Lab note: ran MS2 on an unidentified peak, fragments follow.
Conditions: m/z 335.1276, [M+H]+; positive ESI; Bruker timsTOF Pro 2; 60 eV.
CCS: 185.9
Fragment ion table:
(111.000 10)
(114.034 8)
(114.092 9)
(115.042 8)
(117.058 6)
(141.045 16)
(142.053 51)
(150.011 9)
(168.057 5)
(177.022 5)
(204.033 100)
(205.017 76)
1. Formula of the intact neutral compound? C16H19ClN4O2
2. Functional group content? amide, benzene ring, pyrazole, aryl chloride
3. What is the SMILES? CC(C)C(=O)NCCNC(=O)c1ccn(-c2cccc(Cl)c2)n1
